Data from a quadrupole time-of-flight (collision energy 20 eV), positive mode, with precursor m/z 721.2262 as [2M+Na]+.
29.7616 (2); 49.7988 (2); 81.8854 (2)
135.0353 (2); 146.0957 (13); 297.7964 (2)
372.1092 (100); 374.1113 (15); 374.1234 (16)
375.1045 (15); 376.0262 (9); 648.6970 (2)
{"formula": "C17H20ClN3O3", "precursor_ion": "C34H40Cl2N6NaO6+", "smiles": "CC1CN(C(=O)CCc2nc(C(C)C)no2)c2cccc(Cl)c2O1"}
